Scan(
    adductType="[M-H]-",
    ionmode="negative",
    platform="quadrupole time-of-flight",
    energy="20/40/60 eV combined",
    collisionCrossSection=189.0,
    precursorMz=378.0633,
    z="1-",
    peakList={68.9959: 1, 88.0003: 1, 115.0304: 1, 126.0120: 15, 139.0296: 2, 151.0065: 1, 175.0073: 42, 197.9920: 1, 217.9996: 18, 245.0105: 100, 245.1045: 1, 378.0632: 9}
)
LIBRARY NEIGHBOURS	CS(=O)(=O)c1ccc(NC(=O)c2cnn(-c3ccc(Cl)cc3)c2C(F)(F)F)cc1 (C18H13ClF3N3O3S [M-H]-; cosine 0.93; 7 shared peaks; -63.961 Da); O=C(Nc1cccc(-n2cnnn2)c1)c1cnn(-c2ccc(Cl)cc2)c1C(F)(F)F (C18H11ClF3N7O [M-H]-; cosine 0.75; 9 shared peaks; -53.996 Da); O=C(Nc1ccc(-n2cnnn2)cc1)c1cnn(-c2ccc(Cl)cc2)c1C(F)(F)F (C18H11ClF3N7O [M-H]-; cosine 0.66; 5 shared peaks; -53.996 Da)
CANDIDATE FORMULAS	C10H14FN7O6S (-1.2 ppm), C18H13ClF3N3O (+1.7 ppm), C15H10N9O2P (+2.8 ppm), C13H18NO10P (+9.9 ppm); 150 CHNOPSFCl formulas within 10 ppm
FORMULA	C18H13ClF3N3O
PRECURSOR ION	C18H12ClF3N3O-
FRAGMENTS	245.0105 C10H5ClF3N2-, 175.0073 C9H4ClN2-
GROUPS	amide; benzene ring; pyrazole; trifluoromethyl; aryl chloride
SMILES	Cc1ccccc1NC(=O)c1cnn(-c2ccc(Cl)cc2)c1C(F)(F)F
